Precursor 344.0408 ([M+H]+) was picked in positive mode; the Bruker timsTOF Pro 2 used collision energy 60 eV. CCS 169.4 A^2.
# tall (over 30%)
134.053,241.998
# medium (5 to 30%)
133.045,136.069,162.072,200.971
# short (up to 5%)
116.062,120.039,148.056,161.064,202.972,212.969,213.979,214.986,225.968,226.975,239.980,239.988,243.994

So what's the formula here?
C13H15BrFN3O2
SMILES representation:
N1(CCC(=O)NC(N)=O)CCc2c(Br)ccc(F)c2C1
Which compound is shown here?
[3-(5-bromo-8-fluoro-1,2,3,4-tetrahydroisoquinolin-2-yl)propanoyl]urea
